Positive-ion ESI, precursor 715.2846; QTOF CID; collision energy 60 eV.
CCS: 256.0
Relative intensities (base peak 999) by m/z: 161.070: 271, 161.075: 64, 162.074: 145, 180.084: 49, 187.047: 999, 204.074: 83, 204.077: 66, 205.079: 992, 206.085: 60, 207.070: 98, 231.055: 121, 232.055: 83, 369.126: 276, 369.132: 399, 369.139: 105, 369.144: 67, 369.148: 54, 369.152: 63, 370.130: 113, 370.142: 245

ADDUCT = [2M+Na]+
FORMULA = C17H22N4O2S
SMILES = COc1cccc(CNC(=O)NCCc2nc3c(s2)CCCC3)n1
